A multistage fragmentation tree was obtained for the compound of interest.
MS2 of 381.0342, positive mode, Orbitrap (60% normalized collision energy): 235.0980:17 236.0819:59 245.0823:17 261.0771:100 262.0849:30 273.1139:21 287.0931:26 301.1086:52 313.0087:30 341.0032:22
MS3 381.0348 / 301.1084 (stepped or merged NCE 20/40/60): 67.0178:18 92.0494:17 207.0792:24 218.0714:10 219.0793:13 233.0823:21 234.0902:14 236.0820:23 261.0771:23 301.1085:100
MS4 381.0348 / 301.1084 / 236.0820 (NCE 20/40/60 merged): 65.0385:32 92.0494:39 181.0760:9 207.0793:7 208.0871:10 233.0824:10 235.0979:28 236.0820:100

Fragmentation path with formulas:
C18H14BrN4O+, minus BrH gives C18H13N4O+
ADDUCT	[M+H]+
FORMULA	C18H13BrN4O
SMILES	CC#CC(=O)Nc1ccc2ncnc(Nc3cccc(Br)c3)c2c1
